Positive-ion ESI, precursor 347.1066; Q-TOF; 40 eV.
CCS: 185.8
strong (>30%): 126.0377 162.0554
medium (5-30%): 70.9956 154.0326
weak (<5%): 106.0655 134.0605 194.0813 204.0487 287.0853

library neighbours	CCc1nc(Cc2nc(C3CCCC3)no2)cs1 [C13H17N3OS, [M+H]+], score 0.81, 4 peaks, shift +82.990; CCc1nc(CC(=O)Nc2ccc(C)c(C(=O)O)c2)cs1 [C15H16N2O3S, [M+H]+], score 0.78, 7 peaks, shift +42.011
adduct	[M+H]+
neutral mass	346.0987
formula	C17H18N2O4S
rdbe	10
groups	ester, amide, methoxy, benzene ring, thiazole
smiles	C1CN(C(=O)Cc2csc(CC)n2)c2cccc(C(=O)OC)c2O1
